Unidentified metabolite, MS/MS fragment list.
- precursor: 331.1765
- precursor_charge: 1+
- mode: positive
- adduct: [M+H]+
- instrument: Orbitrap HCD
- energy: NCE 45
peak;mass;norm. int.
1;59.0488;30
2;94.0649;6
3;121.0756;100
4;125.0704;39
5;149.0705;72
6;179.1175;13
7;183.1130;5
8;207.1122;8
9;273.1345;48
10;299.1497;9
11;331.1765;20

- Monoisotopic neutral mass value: 330.1692
- Ion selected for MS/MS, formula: C17H23N4O3+
- For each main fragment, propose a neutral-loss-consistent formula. 273.1345 C14H17N4O2+, 149.0705 C8H9N2O+, 125.0704 C6H9N2O+, 121.0756 C7H9N2+, 59.0488 C3H7O+
- Write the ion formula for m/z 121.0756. C7H9N2+
- Loss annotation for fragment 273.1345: C3H6O
- Write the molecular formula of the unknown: C17H22N4O3
- Notes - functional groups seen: amide, methoxy, pyridine, imidazole
- Annotated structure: COCCOc1cc(CNC(=O)C2CCc3nc[nH]c3C2)ccn1
